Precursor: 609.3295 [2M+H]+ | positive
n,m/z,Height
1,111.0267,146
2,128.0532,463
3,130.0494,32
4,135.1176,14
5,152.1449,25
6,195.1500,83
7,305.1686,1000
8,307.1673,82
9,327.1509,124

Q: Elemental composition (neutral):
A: C17H24N2OS
Q: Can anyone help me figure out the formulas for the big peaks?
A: 305.1686 C17H25N2OS+; 128.0532 C6H10NS+; 111.0267 C6H7S+
Q: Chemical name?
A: 3-[2-(thiophen-2-yl)ethyl]-1-{tricyclo[5.2.1.0,2,6]decan-8-yl}urea
Q: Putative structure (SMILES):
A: O=C(NCCc1cccs1)NC1CC2CC1C1CCCC21
Q: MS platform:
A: Bruker timsTOF Pro 2
Q: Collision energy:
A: 40 eV
Q: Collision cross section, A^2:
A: 250.9
